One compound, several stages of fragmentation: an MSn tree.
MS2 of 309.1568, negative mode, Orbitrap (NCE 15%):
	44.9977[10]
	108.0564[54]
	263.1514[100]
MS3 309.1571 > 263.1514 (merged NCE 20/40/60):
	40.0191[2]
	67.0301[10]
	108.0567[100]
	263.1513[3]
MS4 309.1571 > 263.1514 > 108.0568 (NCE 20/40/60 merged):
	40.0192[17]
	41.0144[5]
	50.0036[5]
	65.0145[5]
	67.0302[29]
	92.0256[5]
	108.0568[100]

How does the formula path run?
C14H21N4O4- -(CH2O2)-> C13H19N4O2- -(C8H13NO2)-> C5H6N3-
{"adduct": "[M+HCOO]-", "formula": "C13H20N4O2", "smiles": "Cc1nccc(NC(=O)NC(C)C2CCOCC2)n1"}
